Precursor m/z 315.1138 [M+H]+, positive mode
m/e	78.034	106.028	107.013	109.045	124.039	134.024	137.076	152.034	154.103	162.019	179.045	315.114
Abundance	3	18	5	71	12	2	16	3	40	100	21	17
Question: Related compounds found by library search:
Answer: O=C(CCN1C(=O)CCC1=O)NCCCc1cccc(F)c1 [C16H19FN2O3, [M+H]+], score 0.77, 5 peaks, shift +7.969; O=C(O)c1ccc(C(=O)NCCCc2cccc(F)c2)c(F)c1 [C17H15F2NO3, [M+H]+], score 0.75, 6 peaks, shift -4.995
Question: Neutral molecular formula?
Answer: C17H15FN2O3
Question: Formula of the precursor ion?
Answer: C17H16FN2O3+
Question: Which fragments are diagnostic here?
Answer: 109.045 = fluorobenzyl
Question: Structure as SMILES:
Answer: CC(CNC(=O)c1cccc2[nH]c(=O)oc12)c1cccc(F)c1
Question: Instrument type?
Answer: Orbitrap ID-X
Question: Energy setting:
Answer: merged NCE 20/30/60
